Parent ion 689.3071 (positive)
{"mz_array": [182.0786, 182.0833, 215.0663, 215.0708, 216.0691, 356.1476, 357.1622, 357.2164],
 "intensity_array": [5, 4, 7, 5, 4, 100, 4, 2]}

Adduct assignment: [2M+Na]+. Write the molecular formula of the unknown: C18H23NO5. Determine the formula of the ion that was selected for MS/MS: C36H46N2NaO10+. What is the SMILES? O=C(O)CN(C(=O)Cc1ccc2c(c1)CCCO2)C1CCOCC1. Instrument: Bruker timsTOF Pro 2. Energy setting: 20/40/60 eV combined. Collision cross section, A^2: 252.1.
